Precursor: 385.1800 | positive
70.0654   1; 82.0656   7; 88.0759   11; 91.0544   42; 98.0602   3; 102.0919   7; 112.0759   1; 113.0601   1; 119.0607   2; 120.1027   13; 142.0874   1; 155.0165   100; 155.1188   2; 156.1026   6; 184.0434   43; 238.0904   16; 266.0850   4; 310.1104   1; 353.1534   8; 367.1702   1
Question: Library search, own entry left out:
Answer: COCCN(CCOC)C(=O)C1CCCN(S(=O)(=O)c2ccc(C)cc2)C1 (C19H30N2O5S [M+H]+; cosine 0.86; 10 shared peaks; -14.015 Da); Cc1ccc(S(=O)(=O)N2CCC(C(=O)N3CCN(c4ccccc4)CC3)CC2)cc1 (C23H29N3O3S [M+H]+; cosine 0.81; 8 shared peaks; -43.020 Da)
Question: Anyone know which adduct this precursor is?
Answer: [M+H]+
Question: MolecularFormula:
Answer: C18H28N2O5S
Question: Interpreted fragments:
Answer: 184.0434 C8H10NO2S+; 155.0165 C7H7O2S+; 91.0544 C7H7+
Question: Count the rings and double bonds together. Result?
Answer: 6
Question: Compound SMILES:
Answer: COCCN(CCO)C(=O)C1CCN(S(=O)(=O)c2ccc(C)cc2)CC1
Question: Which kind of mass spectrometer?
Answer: Bruker timsTOF Pro 2
Question: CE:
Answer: 40 eV
Question: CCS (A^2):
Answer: 188.9
